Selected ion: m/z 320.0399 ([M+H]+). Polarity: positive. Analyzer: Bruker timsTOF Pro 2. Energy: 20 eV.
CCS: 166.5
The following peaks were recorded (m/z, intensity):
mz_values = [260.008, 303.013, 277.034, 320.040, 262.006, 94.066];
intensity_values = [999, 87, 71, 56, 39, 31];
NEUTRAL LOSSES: H3N (ammonia) to 303.013; CHNO (isocyanic acid) to 277.034
FORMULA: C14H14BrN3O
RDBE: 9
SMILES: NC(=O)NC(Cc1ccccn1)c1ccc(Br)cc1
